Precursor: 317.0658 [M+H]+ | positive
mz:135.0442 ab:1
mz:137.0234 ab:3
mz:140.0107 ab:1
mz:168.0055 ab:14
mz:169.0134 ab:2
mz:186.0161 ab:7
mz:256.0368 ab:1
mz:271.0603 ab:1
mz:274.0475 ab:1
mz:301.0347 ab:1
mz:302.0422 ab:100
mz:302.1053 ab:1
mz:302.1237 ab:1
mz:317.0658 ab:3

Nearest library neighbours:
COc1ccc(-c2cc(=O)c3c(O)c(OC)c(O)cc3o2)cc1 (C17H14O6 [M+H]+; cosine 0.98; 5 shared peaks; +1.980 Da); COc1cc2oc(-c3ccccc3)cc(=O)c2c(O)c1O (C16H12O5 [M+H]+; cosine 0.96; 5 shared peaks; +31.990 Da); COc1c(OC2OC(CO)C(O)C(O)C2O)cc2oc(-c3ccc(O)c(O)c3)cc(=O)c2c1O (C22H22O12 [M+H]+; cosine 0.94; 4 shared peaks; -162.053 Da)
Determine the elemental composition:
C16H12O7
State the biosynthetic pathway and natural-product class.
Shikimates and Phenylpropanoids; Flavonoids
In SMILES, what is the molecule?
c1c(-c2cc(=O)c3c(O)c(OC)c(O)cc3o2)ccc(O)c1O
Which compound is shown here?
6-Methoxyluteolin
Which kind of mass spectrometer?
Orbitrap ID-X
Energy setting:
45% (normalized)
